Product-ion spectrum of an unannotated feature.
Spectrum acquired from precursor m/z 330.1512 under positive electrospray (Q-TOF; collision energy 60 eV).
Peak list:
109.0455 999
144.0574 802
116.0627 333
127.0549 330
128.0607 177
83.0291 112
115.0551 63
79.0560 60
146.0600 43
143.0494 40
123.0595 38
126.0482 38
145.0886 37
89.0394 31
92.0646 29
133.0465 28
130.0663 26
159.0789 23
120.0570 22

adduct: [M+H]+
formula: C19H20FNO3
smiles: COc1cccc(C2CC(O)CN2C(=O)Cc2ccc(F)cc2)c1
